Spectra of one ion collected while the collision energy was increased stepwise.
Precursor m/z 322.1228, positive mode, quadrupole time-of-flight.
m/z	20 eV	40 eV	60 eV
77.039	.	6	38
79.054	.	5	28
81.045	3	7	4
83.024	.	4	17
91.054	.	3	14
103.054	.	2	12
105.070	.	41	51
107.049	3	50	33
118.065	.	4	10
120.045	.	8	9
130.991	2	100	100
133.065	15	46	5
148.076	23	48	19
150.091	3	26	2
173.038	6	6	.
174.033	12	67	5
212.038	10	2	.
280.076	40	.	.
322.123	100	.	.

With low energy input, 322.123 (C15H20N3O3S+) is the prominent product ion; with high energy input, 130.991 (C3H3N2O2S+) is.
State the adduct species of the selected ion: [M+H]+
Fragmentation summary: 280.076 C12H14N3O3S+; 174.033 C5H8N3O2S+; 150.091 C9H12NO+; 148.076 C9H10NO+; 133.065 C9H9O+; 130.991 C3H3N2O2S+; 107.049 C7H7O+; 105.070 C8H9+
What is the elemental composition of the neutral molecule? C15H19N3O3S
Structure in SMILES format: CC(C)n1cc(S(=O)(=O)N2CCOc3ccccc3C2)cn1
Q: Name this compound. 4-{[1-(propan-2-yl)-1H-pyrazol-4-yl]sulfonyl}-2,3,4,5-tetrahydro-1,4-benzoxazepine
